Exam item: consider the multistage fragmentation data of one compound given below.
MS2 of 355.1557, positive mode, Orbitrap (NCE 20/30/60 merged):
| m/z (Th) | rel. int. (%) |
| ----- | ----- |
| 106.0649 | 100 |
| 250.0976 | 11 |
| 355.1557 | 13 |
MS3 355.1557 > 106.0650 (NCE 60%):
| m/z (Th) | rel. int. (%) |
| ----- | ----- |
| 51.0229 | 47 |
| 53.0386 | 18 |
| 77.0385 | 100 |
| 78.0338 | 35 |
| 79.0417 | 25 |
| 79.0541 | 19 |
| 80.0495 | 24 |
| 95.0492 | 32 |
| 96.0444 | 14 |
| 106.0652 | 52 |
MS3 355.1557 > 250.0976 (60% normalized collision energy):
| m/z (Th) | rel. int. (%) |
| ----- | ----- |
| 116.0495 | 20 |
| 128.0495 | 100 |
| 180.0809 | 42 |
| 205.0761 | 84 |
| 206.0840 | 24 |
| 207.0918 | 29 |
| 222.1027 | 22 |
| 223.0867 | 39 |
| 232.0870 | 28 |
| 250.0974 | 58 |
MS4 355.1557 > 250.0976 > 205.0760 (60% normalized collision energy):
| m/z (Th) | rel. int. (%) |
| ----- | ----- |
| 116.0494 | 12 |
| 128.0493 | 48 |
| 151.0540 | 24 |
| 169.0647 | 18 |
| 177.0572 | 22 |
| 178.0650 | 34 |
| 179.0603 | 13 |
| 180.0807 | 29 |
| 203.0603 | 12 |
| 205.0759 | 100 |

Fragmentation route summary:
C22H19N4O+ -(C15H11N3O)-> C7H8N+
C22H19N4O+ -(C7H7N)-> C15H12N3O+ -(CH3NO)-> C14H9N2+
1. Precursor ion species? [M+H]+
2. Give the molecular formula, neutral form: C22H18N4O
3. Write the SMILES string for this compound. O=C(NCCc1ccncc1)c1cc(-c2ccccn2)nc2ccccc12
